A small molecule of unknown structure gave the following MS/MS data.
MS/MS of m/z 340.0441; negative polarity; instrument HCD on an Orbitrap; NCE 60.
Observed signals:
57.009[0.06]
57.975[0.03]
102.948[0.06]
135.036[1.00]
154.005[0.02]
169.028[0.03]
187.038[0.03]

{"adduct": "[M-H]-", "formula": "C13H13ClFN5OS", "smiles": "Cc1c(Cl)c(C(=O)NNC(=S)Nc2ccc(F)cc2)nn1C"}
